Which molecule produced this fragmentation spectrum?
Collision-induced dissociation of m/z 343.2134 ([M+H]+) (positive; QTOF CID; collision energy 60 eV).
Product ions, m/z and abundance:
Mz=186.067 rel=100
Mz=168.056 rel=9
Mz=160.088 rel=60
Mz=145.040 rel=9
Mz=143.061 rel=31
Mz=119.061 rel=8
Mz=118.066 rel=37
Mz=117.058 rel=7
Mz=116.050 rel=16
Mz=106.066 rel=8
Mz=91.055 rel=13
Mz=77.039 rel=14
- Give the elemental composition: C19H26N4O2
- Annotation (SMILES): CC(C)n1nc(-c2ccccc2)cc1NC(=O)NC1CCC(O)CC1
